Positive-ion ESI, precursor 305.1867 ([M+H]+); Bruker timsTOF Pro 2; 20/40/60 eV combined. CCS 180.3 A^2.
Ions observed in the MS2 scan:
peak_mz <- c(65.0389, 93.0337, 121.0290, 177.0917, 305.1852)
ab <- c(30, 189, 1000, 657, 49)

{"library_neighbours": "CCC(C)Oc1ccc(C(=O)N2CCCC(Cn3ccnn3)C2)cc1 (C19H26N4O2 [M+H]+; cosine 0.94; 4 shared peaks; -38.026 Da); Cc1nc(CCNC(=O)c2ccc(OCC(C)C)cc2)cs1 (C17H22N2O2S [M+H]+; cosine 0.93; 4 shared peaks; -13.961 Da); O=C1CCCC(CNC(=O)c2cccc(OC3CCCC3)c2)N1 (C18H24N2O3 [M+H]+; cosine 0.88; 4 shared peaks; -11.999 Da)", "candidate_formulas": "C17H24N2O3 (+2.4 ppm), C15H29O4P (-3.0 ppm), C16H29ClO3 (-3.6 ppm), C15H21FN6 (-5.8 ppm), C17H24F4 (-6.5 ppm); 15 CHNOPSFCl formulas within 10 ppm", "formula": "C17H24N2O3", "fragments": "177.0917 C11H13O2+, 121.0290 C7H5O2+, 93.0337 C6H5O+, 65.0389 C5H5+", "smiles": "C(C)(C)COc1ccc(C(=O)N2CCC(C(N)=O)CC2)cc1"}
